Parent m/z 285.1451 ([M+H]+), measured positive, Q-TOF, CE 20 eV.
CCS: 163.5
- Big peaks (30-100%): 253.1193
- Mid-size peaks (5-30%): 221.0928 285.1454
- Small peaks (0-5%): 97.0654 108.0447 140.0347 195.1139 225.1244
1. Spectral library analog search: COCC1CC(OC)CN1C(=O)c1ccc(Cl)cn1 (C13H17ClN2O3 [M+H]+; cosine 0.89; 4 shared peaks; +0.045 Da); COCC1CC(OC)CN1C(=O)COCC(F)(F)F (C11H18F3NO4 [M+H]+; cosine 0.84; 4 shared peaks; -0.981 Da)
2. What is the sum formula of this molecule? C13H20N2O5
3. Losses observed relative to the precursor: CH4O (methanol) to 253.1193
4. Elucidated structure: COCc1cc(C(=O)N2CC(OC)CC2COC)no1
